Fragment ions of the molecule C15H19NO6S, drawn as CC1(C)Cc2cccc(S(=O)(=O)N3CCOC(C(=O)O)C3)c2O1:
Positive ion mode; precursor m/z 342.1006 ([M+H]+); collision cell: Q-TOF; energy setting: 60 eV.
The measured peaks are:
mass=91.054;height=100 "C7H7+"
mass=131.050;height=40 "C9H7O+"
mass=117.070;height=29 "C9H9+"
mass=119.086;height=26 "C9H11+"
mass=132.057;height=24 "C9H8O+"
mass=104.062;height=19 "C8H8+"
mass=77.039;height=19 "C6H5+"
mass=107.050;height=17 "C7H7O+"
CCS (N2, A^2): 168.4
